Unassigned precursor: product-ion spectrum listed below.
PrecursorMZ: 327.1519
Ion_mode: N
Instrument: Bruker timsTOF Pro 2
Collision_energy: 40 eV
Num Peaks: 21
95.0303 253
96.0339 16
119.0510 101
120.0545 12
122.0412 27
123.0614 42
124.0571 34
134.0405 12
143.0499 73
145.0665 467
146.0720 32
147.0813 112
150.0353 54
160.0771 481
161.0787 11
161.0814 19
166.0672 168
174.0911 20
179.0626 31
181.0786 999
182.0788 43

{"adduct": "[M-H]-", "formula": "C19H21FN2O2", "groups": "amide, phenol, secondary amine, benzene ring, aryl fluoride", "smiles": "O=C(CNC1CCCc2c(O)cccc21)NCc1ccc(F)cc1"}
